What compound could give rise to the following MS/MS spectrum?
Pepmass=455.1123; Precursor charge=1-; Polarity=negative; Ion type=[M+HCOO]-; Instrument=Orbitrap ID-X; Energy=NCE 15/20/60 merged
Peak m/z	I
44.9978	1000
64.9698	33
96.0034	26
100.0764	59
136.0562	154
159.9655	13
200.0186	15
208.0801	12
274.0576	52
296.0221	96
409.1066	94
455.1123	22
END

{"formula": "C19H23FN2O3S2", "smiles": "CC(C)(C)C(=O)NCCc1ccc(S(=O)(=O)N2CCc3cc(F)ccc32)s1"}
